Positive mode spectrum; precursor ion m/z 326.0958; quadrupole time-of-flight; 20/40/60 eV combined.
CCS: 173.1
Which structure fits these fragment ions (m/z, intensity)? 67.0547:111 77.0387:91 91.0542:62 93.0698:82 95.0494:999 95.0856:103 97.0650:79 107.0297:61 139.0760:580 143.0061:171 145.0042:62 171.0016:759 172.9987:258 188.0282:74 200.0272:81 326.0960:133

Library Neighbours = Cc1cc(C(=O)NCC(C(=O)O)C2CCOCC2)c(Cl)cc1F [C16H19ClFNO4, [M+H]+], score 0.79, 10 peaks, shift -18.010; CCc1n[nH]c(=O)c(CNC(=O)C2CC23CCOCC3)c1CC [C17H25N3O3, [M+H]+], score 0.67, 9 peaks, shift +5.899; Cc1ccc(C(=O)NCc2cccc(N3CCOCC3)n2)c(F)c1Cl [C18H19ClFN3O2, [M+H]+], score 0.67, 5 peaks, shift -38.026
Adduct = [M+H-H2O]+
Neutral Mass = 343.0987
Formula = C16H19ClFNO4
Rdbe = 7
Smiles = Cc1ccc(C(=O)NCC(C(=O)O)C2CCOCC2)c(F)c1Cl
